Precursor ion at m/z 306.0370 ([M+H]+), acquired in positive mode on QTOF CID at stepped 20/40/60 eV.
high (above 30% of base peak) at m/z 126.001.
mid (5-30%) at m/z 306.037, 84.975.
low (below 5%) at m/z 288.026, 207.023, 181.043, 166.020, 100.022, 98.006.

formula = C13H11N3O2S2
groups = amide, methoxy, benzene ring, thiazole
smiles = c1ccc(OC)c2nc(NC(=O)c3csnc3C)sc12
